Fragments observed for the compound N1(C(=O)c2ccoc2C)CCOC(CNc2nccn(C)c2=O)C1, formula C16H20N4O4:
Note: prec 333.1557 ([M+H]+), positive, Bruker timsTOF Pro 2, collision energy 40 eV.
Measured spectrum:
109.0287 100
138.0666 4
164.0823 9
182.0929 6
Ion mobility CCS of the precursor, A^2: 175.3
